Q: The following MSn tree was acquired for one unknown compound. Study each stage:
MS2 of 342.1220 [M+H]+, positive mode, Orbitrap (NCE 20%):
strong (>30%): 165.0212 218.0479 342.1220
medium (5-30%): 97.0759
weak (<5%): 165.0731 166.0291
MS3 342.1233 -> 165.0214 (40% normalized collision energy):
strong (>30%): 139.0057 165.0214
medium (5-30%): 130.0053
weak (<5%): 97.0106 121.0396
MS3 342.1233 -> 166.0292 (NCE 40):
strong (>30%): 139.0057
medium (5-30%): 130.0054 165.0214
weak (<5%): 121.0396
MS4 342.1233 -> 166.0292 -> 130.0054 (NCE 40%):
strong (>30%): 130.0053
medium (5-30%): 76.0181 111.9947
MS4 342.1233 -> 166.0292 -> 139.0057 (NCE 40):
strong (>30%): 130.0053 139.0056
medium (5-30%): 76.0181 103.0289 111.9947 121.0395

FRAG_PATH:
C16H17ClN7+ -(C8H11N5)-> C8H6ClN2+
C16H17ClN7+ -(C8H10N5)-> C8H7ClN2+ -(C2H3)-> C6H4ClN2+
Composition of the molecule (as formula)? C16H16ClN7. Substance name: 1-({6-chloroimidazo[1,2-a]pyridin-2-yl}methyl)-4-[(2-ethyl-1H-imidazol-1-yl)methyl]-1H-1,2,3-triazole. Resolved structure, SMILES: CCc1nccn1Cc1cn(Cc2cn3cc(Cl)ccc3n2)nn1.
